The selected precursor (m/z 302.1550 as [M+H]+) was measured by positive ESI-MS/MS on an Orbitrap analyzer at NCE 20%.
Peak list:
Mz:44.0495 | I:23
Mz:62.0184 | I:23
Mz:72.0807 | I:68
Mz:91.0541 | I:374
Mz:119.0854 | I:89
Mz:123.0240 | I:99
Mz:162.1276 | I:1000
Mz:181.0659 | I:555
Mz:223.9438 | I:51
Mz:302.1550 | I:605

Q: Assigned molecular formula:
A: C18H20FNO2
Q: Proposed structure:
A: CC(CN(C)Cc1ccccc1)OC(=O)c1ccc(F)cc1
